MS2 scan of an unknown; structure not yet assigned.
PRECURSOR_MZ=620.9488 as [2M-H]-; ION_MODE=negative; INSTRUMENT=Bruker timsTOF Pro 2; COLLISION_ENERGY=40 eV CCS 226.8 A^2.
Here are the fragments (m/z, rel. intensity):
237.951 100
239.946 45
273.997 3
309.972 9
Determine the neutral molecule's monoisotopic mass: 310.9786. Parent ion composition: C20H21Cl4N2O8S2-. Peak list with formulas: 309.972 C10H10Cl2NO4S-; 237.951 C7H6Cl2NO2S-. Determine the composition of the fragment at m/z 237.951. C7H6Cl2NO2S-. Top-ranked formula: C10H11Cl2NO4S. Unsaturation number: 5. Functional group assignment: carboxylic acid; sulfonamide; benzene ring; aryl chloride. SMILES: CN(CCC(=O)O)S(=O)(=O)c1cc(Cl)ccc1Cl. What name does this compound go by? 3-(N-methyl-2,5-dichlorobenzenesulfonamido)propanoic acid.
